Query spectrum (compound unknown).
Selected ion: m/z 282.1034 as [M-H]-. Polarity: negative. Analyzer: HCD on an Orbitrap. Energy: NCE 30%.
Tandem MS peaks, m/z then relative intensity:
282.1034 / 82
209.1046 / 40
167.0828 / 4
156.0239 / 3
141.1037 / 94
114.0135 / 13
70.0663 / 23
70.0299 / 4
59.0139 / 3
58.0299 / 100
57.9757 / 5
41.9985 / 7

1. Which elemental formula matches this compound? C11H17N5O2S
2. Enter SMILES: CC(=O)N1CCCN(C(=O)Nc2nnc(C)s2)CC1
